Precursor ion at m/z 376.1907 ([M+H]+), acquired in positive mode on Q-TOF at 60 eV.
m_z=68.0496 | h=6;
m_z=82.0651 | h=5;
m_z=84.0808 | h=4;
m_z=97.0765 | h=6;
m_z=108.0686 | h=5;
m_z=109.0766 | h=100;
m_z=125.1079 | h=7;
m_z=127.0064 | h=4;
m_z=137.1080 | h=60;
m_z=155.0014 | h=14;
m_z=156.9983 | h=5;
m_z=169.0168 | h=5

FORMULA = C19H26ClN5O
PRECURSOR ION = C19H27ClN5O+
DIAGNOSTIC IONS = 84.0808 = tetrahydropyridinium (piperidine type)
SMILES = CCn1nc(C)c(CNc2ncc(C(=O)N3CCCCC3)cc2Cl)c1C
